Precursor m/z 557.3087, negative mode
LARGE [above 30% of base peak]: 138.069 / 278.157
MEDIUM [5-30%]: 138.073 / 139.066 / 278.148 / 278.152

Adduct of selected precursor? [2M-H]-
Suggest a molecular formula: C14H21N3O3
Peak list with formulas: 278.152 C14H20N3O3-; 138.069 C6H8N3O-
Structural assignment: CCn1cc(C(=O)NC2(CC(=O)O)CCCCC2)cn1
Instrument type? Bruker timsTOF Pro 2
Collision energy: 60 eV
Collision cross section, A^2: 236.7
